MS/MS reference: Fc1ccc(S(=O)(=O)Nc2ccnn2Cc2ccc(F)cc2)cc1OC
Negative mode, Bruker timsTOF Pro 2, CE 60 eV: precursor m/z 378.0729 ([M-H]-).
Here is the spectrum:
(89.0037,14) "C6HO-"
(90.0116,13)
(94.0417,5)
(110.0178,100)
(125.0415,35)
(162.0358,4)
(163.0310,5)
(177.0475,8)
(188.0632,26) "C10H7FN3-"
(189.0027,10) "C7H6FO3S-"
(204.0573,4)
(252.9960,6)
CCS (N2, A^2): 178.8
